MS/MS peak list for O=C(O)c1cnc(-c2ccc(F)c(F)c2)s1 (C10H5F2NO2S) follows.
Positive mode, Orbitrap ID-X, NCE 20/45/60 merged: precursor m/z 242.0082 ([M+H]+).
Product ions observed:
57.9871; 5
58.9949; 66
140.0307; 6
156.9919; 10
198.0183; 27
242.0081; 100
